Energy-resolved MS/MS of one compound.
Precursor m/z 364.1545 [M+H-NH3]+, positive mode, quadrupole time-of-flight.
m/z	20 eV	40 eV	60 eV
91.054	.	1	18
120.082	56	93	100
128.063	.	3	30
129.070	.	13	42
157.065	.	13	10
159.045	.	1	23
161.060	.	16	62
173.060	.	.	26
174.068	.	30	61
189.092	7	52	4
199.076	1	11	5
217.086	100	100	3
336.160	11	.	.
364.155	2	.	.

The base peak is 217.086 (C13H13O3+) when the collision energy is low and 120.082 (C8H10N+) when it is high.
1. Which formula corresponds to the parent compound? C22H24N2O4
2. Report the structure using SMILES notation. COc1ccc2c(c1)C1(CCO2)CC1C(=O)NC(C)(C(N)=O)c1ccccc1
